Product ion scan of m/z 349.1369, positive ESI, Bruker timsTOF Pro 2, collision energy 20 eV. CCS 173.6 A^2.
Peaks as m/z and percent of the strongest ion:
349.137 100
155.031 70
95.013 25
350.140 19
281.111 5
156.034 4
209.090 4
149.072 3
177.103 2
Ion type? [M+H]+. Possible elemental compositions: C12H24Cl2F2N4O (+0.3 ppm), C13H16N8O4 (+0.5 ppm), C18H18F2N2O3 (+3.1 ppm), C16H26FO3PS (-8.1 ppm), C15H20ClF3N4 (-9.3 ppm); 85 CHNOPSFCl formulas within 10 ppm. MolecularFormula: C18H18F2N2O3. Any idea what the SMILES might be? C(=O)(c1cc(C)c(F)cc1F)N1CCCN(C(=O)c2ccoc2)CC1.
